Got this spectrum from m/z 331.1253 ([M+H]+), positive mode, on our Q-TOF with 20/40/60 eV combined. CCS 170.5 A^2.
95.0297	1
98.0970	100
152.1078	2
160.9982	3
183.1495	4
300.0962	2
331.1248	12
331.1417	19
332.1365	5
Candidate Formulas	C13H28ClO3PS (-1.5 ppm), C15H23ClN2O2S (+3.5 ppm), C14H23N2O3PS (+4.0 ppm); 66 CHNOPSFCl formulas within 10 ppm
Formula	C15H23ClN2O2S
Rdbe	5
Smiles	C1CNCCCC1N(CC)S(=O)(=O)c1ccc(C)cc1Cl
